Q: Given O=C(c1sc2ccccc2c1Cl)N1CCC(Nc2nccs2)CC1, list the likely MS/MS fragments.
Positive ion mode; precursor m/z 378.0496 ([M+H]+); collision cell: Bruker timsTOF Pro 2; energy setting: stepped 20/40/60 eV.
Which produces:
m/z (Th):
101.0175 123.0002 132.0034 166.9721 194.9672 278.0408 378.0506
height:
2 6 3 28 100 7 37
Ion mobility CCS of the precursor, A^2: 182.2
